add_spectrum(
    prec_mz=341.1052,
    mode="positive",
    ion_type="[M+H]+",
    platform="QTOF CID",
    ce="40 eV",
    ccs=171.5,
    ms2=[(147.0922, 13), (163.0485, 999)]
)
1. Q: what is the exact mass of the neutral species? 340.0970
2. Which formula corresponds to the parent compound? C15H15F3N4S
3. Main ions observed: 163.0485 C6H6F3N2+
4. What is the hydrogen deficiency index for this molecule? 9
5. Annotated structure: c1cn(CC(F)(F)F)c(CSc2nc3ccccc3n2CC)n1
6. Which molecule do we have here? 1-ethyl-2-({[1-(2,2,2-trifluoroethyl)-1H-imidazol-2-yl]methyl}sulfanyl)-1H-1,3-benzodiazole
